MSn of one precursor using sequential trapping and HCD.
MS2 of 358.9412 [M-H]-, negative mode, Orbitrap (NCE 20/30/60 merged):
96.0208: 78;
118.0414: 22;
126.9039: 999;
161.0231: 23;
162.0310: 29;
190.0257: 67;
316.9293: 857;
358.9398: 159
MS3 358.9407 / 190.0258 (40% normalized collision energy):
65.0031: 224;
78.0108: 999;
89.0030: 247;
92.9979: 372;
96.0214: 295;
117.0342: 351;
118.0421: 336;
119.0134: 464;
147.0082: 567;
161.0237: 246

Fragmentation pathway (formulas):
C12H8IO5-, minus C2H2IO gives C10H6O4-
Q: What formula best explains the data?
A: C12H9IO5
Q: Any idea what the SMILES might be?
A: c1(C)cc(=O)c2c(OC(C)=O)cc(O)c(I)c2o1
